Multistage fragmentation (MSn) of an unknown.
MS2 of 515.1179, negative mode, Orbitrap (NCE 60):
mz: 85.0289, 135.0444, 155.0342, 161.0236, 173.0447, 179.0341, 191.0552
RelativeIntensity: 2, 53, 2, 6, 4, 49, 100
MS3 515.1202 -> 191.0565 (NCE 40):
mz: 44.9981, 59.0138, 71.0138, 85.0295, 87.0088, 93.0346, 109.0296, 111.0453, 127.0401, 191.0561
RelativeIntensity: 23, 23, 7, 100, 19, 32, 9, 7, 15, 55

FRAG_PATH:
C25H23O12- -(C18H12O6)-> C7H11O6-
Adduct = [M-H]-
Formula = C25H24O12
Class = Organooxygen compounds / Alcohols and polyols
Name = Dicaffeoylquinic acid
Smiles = O=C(C=Cc1ccc(O)c(O)c1)OC1CC(O)(C(=O)O)CC(OC(=O)C=Cc2ccc(O)c(O)c2)C1O
Main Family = Asteraceae
